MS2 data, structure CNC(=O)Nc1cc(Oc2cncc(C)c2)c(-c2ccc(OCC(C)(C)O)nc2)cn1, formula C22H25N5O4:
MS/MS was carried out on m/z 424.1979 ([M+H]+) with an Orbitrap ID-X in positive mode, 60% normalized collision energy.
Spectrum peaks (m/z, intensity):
strong (>30%): 55.0541 [C4H7+] 295.1200 [C16H15N4O2+] 321.0992 [C17H13N4O3+]
medium (5-30%): 110.0599 [C6H8NO+] 159.0792 185.0587 278.0934 [C16H12N3O2+] 293.1044 [C16H13N4O2+]
